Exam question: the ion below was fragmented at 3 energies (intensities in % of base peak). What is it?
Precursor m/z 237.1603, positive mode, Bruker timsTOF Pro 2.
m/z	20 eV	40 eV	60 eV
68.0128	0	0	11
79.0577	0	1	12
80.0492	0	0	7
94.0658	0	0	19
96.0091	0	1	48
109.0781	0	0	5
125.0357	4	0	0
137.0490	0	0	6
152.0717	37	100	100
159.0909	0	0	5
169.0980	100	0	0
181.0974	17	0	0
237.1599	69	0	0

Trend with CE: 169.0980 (C8H13N2O2+) dominant early, 152.0717 (C8H10NO2+) dominant late.
ADDUCT	[M+H-H2O]+
FORMULA	C13H22N2O3
SMILES	CC(C)(CO)CNC(=O)c1cc(C(C)(C)C)on1
